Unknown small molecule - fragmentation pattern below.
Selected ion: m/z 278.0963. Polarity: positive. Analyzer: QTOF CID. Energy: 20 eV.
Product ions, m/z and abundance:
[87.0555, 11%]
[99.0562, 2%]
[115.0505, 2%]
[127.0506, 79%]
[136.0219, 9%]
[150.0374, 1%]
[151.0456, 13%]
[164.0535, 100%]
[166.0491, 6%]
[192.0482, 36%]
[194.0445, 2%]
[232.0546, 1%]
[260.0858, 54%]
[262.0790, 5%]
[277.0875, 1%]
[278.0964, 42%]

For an [M+H]+ ion, the uncharged species has mass 278.0963 - 1.0073 = 277.0890 Da.
There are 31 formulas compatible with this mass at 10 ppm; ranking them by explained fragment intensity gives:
C13H15N3O2S +1.9 ppm, 95%
C10H16FN3O3S -2.2 ppm, 68%
C11H20NO3PS -4.1 ppm, 40%
C7H14F3N3O5 +1.7 ppm, 32%
Best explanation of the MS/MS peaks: C13H15N3O2S (+1.9 ppm, RDBE 8).
Given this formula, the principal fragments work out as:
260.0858 C13H14N3OS+, loss of water (H2O)
192.0482 C10H10NOS+, loss of C3H6N2O
164.0535 C9H10NS+, loss of C4H6N2O2
151.0456 C8H9NS+, loss of C5H7N2O2
136.0219 C7H6NS+, loss of C6H10N2O2
127.0506 C5H7N2O2+, loss of C8H9NS
87.0555 C3H7N2O+, loss of C10H9NOS
Confirmed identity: 1-[2-(3,4-dihydro-2H-1,4-benzothiazin-4-yl)acetyl]imidazolidin-2-one, C13H15N3O2S, O=C(CN1CCSc2ccccc21)N1CCNC1=O
